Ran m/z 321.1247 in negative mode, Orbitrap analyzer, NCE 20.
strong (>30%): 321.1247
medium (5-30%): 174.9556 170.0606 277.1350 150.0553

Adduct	[M-H]-
Candidate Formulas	C10H20FN6O3P (+0.4 ppm), C19H18N2O3 (+0.7 ppm), C15H22F3O2P (+3.2 ppm), C13H19N6O2P (+3.9 ppm); 26 CHNOPSFCl formulas within 5 ppm
Formula	C19H18N2O3
Fragments	277.1350 C18H17N2O-; 170.0606 C11H8NO-
Groups	ester; amide; methoxy; benzene ring; indole
Smiles	COC(=O)c1cccc(NC(=O)CCc2cccc3[nH]ccc23)c1
Name	METHYL 3-[3-(1H-INDOL-4-YL)PROPANAMIDO]BENZOATE
